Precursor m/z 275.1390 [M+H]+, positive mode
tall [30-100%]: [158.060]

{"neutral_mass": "274.1317", "candidate_formulas": "C15H18N2O3 (-0.1 ppm), C13H20F2N2S (+0.7 ppm), C8H18N8OS (-2.6 ppm), C12H19FN2O4 (-4.2 ppm), C10H18F4N2O2 (+4.7 ppm); 11 CHNOPSFCl formulas within 5 ppm", "formula": "C15H18N2O3", "class": "Organic acids and derivatives / Carboxylic acids and derivatives", "smiles": "CC(C)C(NC(=O)c1ccc2c(ccn2C)c1)C(=O)O", "instrument": "Orbitrap ID-X", "collision_energy": "NCE 20"}
